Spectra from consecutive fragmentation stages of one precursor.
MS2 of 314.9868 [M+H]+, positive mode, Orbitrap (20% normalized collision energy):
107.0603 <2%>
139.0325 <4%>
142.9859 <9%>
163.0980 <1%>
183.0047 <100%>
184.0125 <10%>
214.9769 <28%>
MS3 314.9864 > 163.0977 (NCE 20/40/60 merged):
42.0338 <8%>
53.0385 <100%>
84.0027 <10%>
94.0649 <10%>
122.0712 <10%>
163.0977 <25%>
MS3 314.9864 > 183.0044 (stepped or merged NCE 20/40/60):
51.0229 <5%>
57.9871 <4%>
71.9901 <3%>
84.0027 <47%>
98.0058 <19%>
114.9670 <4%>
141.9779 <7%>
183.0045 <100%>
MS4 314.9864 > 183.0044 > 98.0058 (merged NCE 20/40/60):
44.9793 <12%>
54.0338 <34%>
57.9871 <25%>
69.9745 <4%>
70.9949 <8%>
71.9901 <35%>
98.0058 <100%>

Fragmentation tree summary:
C10H11N4S4+ -(C3H4N2S2)-> C7H7N2S2+
1. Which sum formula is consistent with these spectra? C10H10N4S4
2. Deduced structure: Cc1nnc(SCC#CCSc2nnc(C)s2)s1
